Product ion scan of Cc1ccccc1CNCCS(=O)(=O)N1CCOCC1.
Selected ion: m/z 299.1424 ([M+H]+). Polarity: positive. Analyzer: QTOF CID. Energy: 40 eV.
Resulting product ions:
77.039 63 C6H5+
79.055 73 C6H7+
88.076 21 C4H10NO+
103.055 46 C8H7+
105.071 999 C8H9+
Collision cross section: 171.1
